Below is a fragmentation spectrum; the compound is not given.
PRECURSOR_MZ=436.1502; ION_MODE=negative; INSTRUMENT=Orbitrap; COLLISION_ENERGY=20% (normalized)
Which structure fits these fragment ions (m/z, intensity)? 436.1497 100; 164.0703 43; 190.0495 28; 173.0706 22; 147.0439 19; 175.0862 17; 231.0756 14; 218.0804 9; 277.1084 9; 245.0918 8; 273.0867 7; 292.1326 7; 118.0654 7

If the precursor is [M-H]-, then M = 436.1502 + 1.0073 = 437.1575 Da.
101 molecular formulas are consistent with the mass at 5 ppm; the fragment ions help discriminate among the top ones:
C17H24N7O5P -0.4 ppm, 100%
C16H20FN9O5 +0.8 ppm, 100%
C23H23N3O6 -2.8 ppm, 100%
Equal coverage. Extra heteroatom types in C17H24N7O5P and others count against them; C23H23N3O6 stands (-2.8 ppm, RDBE 14).
Major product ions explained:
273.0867 C14H13N2O4-, loss of C9H9NO2
245.0918 C13H13N2O3-, loss of C10H9NO3
231.0756 C12H11N2O3-, loss of C11H11NO3
190.0495 C10H8NO3-, loss of C13H14N2O3
175.0862 C10H11N2O-, loss of C13H11NO5
173.0706 C10H9N2O-, loss of C13H13NO5
164.0703 C9H10NO2-, loss of C14H12N2O4
118.0654 C8H8N-, loss of C15H14N2O6
The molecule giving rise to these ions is COc1ccc(-c2ccc(=O)n(CC(=O)NC(Cc3ccccc3)C(=O)O)n2)cc1OC (C23H23N3O6).
